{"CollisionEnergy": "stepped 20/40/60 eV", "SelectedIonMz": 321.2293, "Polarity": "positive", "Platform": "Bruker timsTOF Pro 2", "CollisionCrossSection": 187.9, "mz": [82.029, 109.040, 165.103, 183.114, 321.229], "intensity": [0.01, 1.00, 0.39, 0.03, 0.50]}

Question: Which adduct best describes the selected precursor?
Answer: [M+H]+
Question: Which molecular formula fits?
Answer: C17H28N4O2
Question: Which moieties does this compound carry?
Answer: amide, tertiary amine, piperidine, morpholine, pyrazole
Question: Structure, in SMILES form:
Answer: Cc1nn(C(C)(C)C)cc1C(=O)N1CCC2OCCN(C)C2C1
Question: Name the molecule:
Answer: 1-tert-butyl-3-methyl-4-{4-methyl-octahydro-2H-pyrido[4,3-b][1,4]oxazine-6-carbonyl}-1H-pyrazole
